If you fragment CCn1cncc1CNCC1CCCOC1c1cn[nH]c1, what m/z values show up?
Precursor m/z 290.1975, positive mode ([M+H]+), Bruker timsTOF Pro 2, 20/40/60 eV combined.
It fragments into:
LARGE [over 30%] | 97.076 [C5H9N2+] 109.076 [C6H9N2+] 138.103 [C7H12N3+] 290.198 [C15H24N5O+]
MEDIUM [5 to 30%] | 69.045 [C3H5N2+] 81.045 [C4H5N2+]
Collision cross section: 168.5
